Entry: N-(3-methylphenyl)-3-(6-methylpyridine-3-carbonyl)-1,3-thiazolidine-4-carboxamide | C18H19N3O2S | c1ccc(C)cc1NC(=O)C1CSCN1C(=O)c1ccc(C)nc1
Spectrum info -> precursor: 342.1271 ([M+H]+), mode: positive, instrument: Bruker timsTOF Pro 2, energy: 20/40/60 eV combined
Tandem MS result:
65.039 3
92.050 40
94.065 2
120.045 100
122.061 3
161.072 2
207.059 21
235.054 14
342.127 3
Collision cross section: 180.9
